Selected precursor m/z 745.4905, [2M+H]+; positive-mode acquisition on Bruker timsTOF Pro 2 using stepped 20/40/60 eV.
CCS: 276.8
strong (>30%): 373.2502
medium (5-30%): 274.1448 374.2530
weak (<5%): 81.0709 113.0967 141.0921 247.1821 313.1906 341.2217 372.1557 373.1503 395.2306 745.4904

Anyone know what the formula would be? C22H32N2O3. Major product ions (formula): 373.2502 C22H33N2O3+, 341.2217 C21H29N2O2+, 274.1448 C16H20NO3+, 141.0921 C8H13O2+. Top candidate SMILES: C(CC1(C(=O)Nc2ccc(C(=O)N3CCCCC3C)cc2C)CCC1)OC.
